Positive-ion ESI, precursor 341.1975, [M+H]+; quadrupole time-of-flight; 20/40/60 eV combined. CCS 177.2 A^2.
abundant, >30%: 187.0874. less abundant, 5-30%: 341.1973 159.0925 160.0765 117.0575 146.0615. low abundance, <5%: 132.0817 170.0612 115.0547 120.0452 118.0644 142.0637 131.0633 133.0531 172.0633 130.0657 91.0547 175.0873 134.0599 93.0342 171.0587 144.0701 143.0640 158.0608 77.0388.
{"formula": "C19H24N4O2", "groups": "lactam, methoxy, secondary amine, benzene ring, pyrazole", "smiles": "COc1ccccc1-n1nccc1CNCC1CC(=O)N(C2CC2)C1"}
